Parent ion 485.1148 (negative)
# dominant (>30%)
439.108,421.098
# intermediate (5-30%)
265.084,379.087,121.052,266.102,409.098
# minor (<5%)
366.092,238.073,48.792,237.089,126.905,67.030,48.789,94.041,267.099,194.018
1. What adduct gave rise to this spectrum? [M+HCOO]-
2. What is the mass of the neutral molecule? 440.1164
3. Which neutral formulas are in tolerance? C18H21FN4O6S (0.0 ppm), C21H18ClFN6O2 (+0.5 ppm), C22H22ClN4O2P (-0.7 ppm), C15H28ClF3N2O3S2 (-3.6 ppm); 142 CHNOPSFCl formulas within 5 ppm
4. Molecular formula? C21H18ClFN6O2
5. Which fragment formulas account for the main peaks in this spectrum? 439.108 C21H17ClFN6O2-; 421.098 C21H15ClFN6O-; 409.098 C20H15ClFN6O-
6. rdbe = 15
7. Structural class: Pyrimidines and pyrimidine derivatives
8. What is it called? Ravoxertinib
9. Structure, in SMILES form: Cn1nccc1Nc1nccc(-c2ccn(C(CO)c3ccc(Cl)c(F)c3)c(=O)c2)n1
10. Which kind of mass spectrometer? Orbitrap ID-X
11. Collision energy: NCE 20/30/60 merged
